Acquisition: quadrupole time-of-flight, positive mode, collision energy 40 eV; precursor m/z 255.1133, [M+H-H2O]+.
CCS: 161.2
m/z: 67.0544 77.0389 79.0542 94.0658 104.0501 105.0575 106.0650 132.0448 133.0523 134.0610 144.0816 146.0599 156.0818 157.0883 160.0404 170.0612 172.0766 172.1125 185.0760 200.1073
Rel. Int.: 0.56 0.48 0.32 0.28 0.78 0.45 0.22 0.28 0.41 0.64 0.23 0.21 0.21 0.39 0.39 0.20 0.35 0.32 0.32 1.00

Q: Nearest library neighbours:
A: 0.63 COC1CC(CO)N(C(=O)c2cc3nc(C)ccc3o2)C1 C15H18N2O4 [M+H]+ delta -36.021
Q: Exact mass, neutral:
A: 272.1161
Q: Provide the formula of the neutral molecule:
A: C15H16N2O3
Q: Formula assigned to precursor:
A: C15H15N2O2+
Q: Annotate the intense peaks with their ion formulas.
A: 200.1073 C13H14NO+, 134.0610 C8H8NO+, 104.0501 C7H6N+
Q: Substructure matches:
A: carboxylic acid, amide, nitrile, benzene ring
Q: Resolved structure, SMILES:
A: Cc1ccc(C(=O)O)cc1NC(=O)C1(C#N)CCCC1
